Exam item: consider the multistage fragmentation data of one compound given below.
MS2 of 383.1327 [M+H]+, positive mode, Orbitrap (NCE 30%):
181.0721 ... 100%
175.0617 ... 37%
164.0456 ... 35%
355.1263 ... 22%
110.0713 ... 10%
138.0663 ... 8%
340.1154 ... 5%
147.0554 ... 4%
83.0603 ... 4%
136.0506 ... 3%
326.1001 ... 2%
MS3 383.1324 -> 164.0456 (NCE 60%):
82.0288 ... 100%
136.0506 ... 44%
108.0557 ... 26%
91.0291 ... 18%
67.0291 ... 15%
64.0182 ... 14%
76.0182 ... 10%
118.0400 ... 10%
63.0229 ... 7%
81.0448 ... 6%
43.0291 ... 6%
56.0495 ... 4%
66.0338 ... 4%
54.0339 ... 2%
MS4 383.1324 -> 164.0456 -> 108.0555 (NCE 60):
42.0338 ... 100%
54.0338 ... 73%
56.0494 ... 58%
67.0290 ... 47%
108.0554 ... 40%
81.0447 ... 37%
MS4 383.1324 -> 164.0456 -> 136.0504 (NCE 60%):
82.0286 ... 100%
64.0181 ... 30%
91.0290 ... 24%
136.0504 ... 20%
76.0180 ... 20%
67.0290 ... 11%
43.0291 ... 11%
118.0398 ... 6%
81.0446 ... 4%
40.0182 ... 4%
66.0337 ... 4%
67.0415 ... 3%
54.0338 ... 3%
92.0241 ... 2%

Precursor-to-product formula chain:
C15H15N10O3+ -(C8H9N7O)-> C7H6N3O2+ -(C2O2)-> C5H6N3+
C15H15N10O3+ -(C8H9N7O)-> C7H6N3O2+ -(CO)-> C6H6N3O+
Question: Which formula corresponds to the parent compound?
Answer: C15H14N10O3
Question: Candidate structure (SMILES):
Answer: Cn1ccnc1C1(CNC(=O)c2ccc(-c3nn[nH]n3)cn2)NC(=O)NC1=O
